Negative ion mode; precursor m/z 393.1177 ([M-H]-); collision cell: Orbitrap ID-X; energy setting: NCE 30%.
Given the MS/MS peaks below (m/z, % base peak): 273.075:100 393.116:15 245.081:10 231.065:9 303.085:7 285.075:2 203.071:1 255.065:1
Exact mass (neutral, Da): 394.1264
Can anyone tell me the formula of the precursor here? C19H21O9-
Which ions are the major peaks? 303.085 C16H15O6-; 273.075 C15H13O5-; 245.081 C14H13O4-; 231.065 C13H11O4-
Annotation, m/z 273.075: C15H13O5-
NEUTRAL_LOSSES: C6H10O5 (an anhydrohexose) to 231.065
Top-ranked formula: C19H22O9
Equivalents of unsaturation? 9
What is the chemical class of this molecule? Organic oxygen compounds > Organooxygen compounds > Carbohydrates and carbohydrate conjugates
npclassifier: Polyketides > Chromanes
Groups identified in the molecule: ketone, phenol, alcohol, benzene ring
SMILES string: CC(=O)Cc1cc(=O)c2c(C)cc(O)c(C3OC(CO)C(O)C(O)C3O)c2o1
Name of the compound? Aloeresin B
